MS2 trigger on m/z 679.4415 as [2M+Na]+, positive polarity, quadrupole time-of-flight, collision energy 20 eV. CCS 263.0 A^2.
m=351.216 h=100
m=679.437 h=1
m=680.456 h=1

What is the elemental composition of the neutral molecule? C19H28N4O.
